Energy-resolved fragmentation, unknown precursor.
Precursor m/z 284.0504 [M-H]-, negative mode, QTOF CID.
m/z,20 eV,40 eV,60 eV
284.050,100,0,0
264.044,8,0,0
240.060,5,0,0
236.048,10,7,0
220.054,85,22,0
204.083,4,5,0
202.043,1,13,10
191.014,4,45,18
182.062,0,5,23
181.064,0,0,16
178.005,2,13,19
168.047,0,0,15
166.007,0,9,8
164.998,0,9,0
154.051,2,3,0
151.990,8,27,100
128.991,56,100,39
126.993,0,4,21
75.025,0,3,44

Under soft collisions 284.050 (C13H12ClFNO3-) leads; under hard collisions 151.990 (C7H3ClNO-) leads.
fragments: 220.054 C12H11ClNO-; 202.043 C12H9ClN-; 178.005 C9H5ClNO-; 151.990 C7H3ClNO-; 128.991 C6H3ClF-
formula: C13H13ClFNO3
smiles: C1CCCC1(NC(=O)c1cc(Cl)ccc1F)C(=O)O
